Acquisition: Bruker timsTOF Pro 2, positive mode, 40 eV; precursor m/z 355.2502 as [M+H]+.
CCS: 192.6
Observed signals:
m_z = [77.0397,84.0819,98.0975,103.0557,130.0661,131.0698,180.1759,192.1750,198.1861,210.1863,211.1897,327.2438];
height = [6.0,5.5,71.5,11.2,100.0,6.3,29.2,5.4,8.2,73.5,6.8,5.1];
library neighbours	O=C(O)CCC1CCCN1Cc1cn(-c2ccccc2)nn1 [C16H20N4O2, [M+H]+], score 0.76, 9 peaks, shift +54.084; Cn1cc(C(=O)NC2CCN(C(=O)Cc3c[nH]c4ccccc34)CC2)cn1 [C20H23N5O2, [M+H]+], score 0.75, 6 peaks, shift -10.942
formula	C21H30N4O
smiles	CC1CCC(O)C(C2CCCCN2Cc2cn(-c3ccccc3)nn2)C1
